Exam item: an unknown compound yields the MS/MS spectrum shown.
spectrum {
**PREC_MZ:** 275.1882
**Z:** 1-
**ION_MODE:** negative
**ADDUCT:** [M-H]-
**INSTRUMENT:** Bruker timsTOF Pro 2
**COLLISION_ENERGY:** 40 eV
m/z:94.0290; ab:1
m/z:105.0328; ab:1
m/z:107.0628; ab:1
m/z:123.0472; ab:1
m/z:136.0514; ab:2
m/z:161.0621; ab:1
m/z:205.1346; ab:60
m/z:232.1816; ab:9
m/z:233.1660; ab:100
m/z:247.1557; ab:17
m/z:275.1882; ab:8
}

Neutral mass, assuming [M-H]-: 275.1882 + 1.0073 = 276.1955 Da.
10 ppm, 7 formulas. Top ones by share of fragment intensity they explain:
C15H24N4O +1.7 ppm, 98%
C12H25FN4O2 -2.5 ppm, 66%
C8H21FN10 +7.3 ppm, 61%
Given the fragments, C15H24N4O is the most plausible formula (+1.7 ppm; RDBE 6).
Sub-formulas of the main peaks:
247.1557 C13H19N4O-, loss of ethylene (C2H4)
232.1816 C14H22N3-, loss of CHNO
Hence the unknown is C1CC(CCCN2CCC(c3cc(O)nc(N)n3)C2)C1, corresponding to C15H24N4O.
